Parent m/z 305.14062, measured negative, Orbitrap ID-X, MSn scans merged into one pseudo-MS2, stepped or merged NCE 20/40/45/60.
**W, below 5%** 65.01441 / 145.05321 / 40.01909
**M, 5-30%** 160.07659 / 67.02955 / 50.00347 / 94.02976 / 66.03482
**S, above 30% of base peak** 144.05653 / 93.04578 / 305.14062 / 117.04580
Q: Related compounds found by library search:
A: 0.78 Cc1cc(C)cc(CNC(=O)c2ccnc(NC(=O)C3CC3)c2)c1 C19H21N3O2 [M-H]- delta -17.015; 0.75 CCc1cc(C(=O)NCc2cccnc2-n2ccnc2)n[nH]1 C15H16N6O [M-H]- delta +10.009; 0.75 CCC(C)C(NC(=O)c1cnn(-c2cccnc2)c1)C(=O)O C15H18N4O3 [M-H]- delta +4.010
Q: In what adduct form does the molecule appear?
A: [M-H]-
Q: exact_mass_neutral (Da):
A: 306.1481
Q: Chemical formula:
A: C18H18N4O
Q: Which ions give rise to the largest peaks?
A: 160.07659 C10H10NO-; 144.05653 C8H6N3-; 93.04578 C5H5N2-; 67.02955 C3H3N2-; 50.00347 C3N-
Q: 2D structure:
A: c1(C)cc(C)cc(C)c1NC(=O)c1ccc(-n2cccn2)nc1
